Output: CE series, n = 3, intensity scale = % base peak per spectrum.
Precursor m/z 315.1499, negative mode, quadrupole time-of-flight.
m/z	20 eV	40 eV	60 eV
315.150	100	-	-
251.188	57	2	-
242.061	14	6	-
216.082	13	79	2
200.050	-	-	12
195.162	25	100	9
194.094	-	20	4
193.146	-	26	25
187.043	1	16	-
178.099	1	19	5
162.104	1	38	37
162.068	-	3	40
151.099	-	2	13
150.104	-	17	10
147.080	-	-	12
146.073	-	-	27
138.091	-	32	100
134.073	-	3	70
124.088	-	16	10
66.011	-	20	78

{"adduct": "[M-H]-", "fragments": "242.061 C9H12N3O3S-; 216.082 C8H14N3O2S-; 200.050 C7H10N3O2S-; 124.088 C6H10N3-; 66.011 C2N3-", "formula": "C13H24N4O3S", "smiles": "O=S(=O)(c1nc(C(C)(C)C)n[nH]1)C(C)C(=O)NCC(C)C"}
